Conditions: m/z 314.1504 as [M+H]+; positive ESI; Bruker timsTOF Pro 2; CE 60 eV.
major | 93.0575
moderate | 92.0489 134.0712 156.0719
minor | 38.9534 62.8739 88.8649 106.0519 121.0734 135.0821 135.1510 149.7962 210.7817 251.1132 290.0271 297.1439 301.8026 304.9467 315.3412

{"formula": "C17H19N3O3", "groups": "amide, benzene ring", "smiles": "O=C(Nc1cccc(-c2noc(C3CCOCC3)n2)c1)C1CC1"}
